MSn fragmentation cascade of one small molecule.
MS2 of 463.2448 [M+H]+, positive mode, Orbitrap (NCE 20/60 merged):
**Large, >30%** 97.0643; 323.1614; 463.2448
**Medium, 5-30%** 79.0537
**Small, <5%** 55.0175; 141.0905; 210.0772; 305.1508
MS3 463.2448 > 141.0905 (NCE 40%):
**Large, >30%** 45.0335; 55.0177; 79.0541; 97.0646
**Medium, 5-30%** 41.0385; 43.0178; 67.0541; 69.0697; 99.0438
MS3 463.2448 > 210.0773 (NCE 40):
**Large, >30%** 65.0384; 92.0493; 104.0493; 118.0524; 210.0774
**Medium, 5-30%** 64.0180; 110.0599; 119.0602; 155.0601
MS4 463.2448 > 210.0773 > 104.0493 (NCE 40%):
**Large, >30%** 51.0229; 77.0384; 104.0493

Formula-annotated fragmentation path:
C25H31N6O3+ -(C17H18N6O)-> C8H13O2+
C25H31N6O3+ -(C14H23NO3)-> C11H8N5+
- Which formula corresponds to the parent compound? C25H30N6O3
- What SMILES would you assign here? Nc1ccc(-c2nc(N3CC4CCC(C3)O4)c3cnn(C4CCC5(CC4)OCCO5)c3n2)cc1
